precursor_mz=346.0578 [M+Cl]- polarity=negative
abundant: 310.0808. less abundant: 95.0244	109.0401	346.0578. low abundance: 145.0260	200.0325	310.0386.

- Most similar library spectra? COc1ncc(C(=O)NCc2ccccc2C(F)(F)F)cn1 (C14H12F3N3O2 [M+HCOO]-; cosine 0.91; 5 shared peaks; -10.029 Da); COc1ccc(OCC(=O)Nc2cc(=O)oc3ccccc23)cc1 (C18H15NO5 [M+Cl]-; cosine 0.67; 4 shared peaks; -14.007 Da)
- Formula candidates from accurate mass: C14H12F3N3O2 (+0.8 ppm), C9H15F6N3S (-2.2 ppm), C11H14ClN7O2 (-4.3 ppm); 27 CHNOPSFCl formulas within 5 ppm
- What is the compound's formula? C14H12F3N3O2
- Identify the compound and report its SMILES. COc1ncc(C(=O)NCc2ccc(C(F)(F)F)cc2)cn1
- State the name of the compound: 2-METHOXY-N-{[4-(TRIFLUOROMETHYL)PHENYL]METHYL}PYRIMIDINE-5-CARBOXAMIDE
- Instrument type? Orbitrap ID-X
- Collision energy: merged NCE 15/20/60
